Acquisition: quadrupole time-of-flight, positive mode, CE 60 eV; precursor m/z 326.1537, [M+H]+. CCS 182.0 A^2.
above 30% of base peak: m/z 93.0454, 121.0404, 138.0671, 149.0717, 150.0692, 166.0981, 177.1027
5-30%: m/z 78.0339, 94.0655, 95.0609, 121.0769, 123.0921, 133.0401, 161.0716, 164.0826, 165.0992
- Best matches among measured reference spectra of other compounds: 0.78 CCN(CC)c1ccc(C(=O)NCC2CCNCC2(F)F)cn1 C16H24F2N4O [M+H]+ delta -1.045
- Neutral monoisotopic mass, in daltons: 325.1460
- Which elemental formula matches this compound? C15H23N3O3S
- Give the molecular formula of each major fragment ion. 166.0981 C8H12N3O+; 149.0717 C8H9N2O+; 121.0404 C6H5N2O+
- Which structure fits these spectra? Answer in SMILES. CCN(CC)c1ccc(C(=O)NC2(C)CCS(=O)(=O)C2)cn1
- Compound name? 6-(diethylamino)-N-(3-methyl-1,1-dioxo-1lambda6-thiolan-3-yl)pyridine-3-carboxamide
